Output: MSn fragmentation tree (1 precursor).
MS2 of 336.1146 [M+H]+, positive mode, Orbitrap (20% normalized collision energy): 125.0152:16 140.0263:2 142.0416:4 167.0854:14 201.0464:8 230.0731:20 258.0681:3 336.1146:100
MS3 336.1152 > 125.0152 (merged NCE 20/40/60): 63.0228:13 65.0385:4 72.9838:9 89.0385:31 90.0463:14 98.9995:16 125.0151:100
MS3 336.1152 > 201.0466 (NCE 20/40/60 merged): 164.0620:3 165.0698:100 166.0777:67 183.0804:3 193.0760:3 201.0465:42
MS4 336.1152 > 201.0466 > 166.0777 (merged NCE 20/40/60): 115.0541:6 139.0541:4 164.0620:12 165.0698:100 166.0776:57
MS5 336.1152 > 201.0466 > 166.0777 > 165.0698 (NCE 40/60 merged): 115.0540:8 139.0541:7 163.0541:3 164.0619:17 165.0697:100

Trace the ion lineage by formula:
C21H19ClNO+ -(C14H13NO)-> C7H6Cl+
{"formula": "C21H18ClNO", "smiles": "O=C(NCc1ccccc1Cl)C(c1ccccc1)c1ccccc1", "name": "N-(2-chlorobenzyl)-2,2-diphenylacetamide"}
